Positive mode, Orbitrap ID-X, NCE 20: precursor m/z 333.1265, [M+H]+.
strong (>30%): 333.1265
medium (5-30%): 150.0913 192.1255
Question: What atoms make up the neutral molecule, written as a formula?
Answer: C17H20N2O3S
Question: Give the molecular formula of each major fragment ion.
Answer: 192.1255 C11H16N2O+; 150.0913 C9H12NO+
Question: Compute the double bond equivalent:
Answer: 9
Question: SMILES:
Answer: COc1ccccc1N1CCN(Cc2ccsc2C(=O)O)CC1
